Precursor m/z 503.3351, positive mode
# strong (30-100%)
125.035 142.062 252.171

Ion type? [2M+H]+. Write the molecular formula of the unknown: C13H21N3O2. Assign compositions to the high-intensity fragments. 252.171 C13H22N3O2+, 142.062 C5H8N3O2+, 125.035 C5H5N2O2+. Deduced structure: Cn1cc(C(=O)NC2CCC(C)(C)CC2)[nH]c1=O. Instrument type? Bruker timsTOF Pro 2. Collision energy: 40 eV. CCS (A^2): 247.9.
